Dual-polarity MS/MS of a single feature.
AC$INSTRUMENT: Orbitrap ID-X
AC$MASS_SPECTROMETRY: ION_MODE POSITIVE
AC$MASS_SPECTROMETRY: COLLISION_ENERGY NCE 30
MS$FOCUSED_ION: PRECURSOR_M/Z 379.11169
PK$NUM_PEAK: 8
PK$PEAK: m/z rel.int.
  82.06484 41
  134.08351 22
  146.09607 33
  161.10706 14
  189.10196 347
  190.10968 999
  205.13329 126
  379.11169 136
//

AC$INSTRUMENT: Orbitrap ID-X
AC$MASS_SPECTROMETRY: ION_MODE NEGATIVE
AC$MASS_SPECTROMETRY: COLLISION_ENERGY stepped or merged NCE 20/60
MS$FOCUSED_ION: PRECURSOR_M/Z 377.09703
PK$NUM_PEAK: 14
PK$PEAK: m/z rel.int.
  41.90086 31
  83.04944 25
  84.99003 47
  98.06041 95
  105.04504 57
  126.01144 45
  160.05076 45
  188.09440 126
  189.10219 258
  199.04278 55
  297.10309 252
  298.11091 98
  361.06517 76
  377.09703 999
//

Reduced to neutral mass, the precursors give 378.1044 from 379.11169 as [M+H]+; 378.1043 from 377.09703 as [M-H]-.
- Which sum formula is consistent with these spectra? C18H19FN2O4S
- Can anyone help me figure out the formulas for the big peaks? from the [M-H]- precursor, 361.06517 C17H14FN2O4S-; 189.10219 C11H13N2O-; 105.04504 C6H5N2-; 98.06041 C5H8NO-
- Best-matching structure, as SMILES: COc1ccc(F)cc1S(=O)(=O)Nc1ccc(N2CCCCC2=O)cc1
